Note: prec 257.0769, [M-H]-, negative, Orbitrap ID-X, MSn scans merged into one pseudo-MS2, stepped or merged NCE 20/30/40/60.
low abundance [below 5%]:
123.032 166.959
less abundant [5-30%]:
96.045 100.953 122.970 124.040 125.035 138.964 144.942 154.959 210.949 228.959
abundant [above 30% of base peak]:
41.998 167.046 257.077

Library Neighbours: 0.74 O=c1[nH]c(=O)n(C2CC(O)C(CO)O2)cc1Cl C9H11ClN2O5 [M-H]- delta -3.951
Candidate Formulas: C11H12F6 (-0.6 ppm), C19H11F (-1.2 ppm), C10H17ClF2O3 (+2.9 ppm), C10H14N2O6 (-3.9 ppm); 12 CHNOPSFCl formulas within 5 ppm
Formula: C10H14N2O6
Fragments: 167.046 C7H7N2O3-; 125.035 C5H5N2O2-; 124.040 C6H6NO2-; 123.032 C6H5NO2-; 41.998 CNO-
Diagnostic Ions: 41.998 = cyanate
Rdbe: 5
Class: Pyrimidine nucleosides
Np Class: Carbohydrates / Nucleosides / Pyrimidine nucleos(t)ides
Smiles: O1C(CO)C(O)C(O)C1n1cc(C)c(=O)[nH]c1=O
Name: 5-Methyluridine
Reported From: Ctenodiscus crispatus
